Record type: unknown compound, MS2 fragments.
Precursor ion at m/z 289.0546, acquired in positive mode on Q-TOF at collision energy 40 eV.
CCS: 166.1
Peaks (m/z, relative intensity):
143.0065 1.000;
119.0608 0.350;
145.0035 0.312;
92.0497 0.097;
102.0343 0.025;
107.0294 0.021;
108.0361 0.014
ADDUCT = [M+H]+
FORMULA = C15H10ClFN2O
SMILES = N#Cc1cccc(NC(=O)Cc2c(F)cccc2Cl)c1
